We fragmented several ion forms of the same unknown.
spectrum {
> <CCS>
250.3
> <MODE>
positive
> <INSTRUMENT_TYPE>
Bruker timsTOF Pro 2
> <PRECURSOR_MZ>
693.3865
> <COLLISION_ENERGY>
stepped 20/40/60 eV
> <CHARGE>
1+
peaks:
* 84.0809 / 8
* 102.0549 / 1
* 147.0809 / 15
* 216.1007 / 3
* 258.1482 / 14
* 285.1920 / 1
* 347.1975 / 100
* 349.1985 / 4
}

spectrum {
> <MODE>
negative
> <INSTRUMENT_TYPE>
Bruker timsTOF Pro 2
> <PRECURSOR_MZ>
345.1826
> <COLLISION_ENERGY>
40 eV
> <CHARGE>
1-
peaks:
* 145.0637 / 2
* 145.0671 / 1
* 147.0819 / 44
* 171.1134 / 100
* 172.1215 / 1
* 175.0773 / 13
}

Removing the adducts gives 346.1896 from 693.3865 as [2M+H]+, 346.1899 from 345.1826 as [M-H]-.
Q: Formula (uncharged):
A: C19H26N2O4
Q: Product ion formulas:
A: from the [2M+H]+ precursor, 347.1975 C19H27N2O4+; 258.1482 C16H20NO2+; 147.0809 C10H11O+; 84.0809 C5H10N+
Q: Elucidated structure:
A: Cc1cc2c(cc1C)C(C(=O)N1CCC(N(C)CC(=O)O)CC1)CO2
